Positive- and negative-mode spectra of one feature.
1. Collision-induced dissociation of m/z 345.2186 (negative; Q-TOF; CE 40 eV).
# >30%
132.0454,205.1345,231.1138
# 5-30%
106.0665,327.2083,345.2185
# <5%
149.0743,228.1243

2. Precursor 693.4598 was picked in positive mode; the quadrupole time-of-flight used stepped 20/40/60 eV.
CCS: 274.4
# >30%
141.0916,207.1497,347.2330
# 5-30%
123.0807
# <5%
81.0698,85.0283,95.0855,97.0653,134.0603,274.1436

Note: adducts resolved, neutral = 346.2259 from 345.2186 as [M-H]-; 346.2263 from 693.4598 as [2M+H]+.
Formula	C20H30N2O3
Fragments	from the [2M+H]+ precursor, 347.2330 C20H31N2O3+, 207.1497 C12H19N2O+, 141.0916 C8H13O2+, 123.0807 C8H11O+, 97.0653 C6H9O+
Name	N-(butan-2-yl)-3-methyl-4-[3-(oxan-2-yl)propanamido]benzamide
Smiles	CCC(C)NC(=O)c1ccc(NC(=O)CCC2CCCCO2)c(C)c1
